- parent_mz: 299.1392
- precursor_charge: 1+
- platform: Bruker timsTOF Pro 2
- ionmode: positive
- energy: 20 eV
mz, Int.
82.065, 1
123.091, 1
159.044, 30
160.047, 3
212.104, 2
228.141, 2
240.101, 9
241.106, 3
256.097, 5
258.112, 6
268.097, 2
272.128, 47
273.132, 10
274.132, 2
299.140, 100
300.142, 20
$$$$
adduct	[M+H-CH3OH]+
formula	C18H22N2O4
groups	amide, methoxy, benzene ring, pyrrolidine, furan
smiles	CNC(=O)C1(COC)CCCN1C(=O)c1cc2cccc(C)c2o1
